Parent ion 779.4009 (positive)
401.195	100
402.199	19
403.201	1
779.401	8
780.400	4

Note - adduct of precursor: [2M+Na]+. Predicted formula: C22H26N4O2. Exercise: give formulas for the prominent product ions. 401.195 C22H26N4NaO2+. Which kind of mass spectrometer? Bruker timsTOF Pro 2. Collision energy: 20 eV. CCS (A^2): 272.0.
